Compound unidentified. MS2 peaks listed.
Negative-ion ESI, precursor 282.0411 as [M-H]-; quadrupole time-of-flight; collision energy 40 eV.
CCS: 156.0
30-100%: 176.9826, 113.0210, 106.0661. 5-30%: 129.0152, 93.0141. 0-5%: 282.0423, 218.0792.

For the [M-H]- case the neutral comes to 282.0411 + 1.0073 = 283.0484 Da.
Taking C13H11F2NO2S from the 40 candidates at 10 ppm (+1.8 ppm error, RDBE 8).
Identify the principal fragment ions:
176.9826 C6H3F2O2S-, loss of C7H7N
113.0210 C6H3F2-, loss of C7H7NO2S
106.0661 C7H8N-, loss of C6H2F2O2S
93.0141 C6H2F-, loss of C7H8FNO2S
Assigned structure Cc1ccccc1NS(=O)(=O)c1ccc(F)c(F)c1; molecular formula C13H11F2NO2S.
